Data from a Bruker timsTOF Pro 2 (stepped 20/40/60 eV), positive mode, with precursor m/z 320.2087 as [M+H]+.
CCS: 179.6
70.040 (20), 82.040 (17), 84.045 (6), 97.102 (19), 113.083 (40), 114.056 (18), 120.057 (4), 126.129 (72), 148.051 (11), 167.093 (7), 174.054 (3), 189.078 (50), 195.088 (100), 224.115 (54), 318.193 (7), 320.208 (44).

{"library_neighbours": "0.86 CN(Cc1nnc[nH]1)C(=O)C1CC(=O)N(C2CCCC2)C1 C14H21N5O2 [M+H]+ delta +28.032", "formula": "C16H25N5O2", "precursor_ion": "C16H26N5O2+", "smiles": "CC1CCC(N2CC(C(=O)N(C)Cc3nnc[nH]3)CC2=O)CC1"}
